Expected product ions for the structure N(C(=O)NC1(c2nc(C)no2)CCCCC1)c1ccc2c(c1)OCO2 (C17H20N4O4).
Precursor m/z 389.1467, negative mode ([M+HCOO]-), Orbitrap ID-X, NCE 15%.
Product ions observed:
44.9978 311
136.0400 191
259.1085 34
343.1410 999
389.1468 37
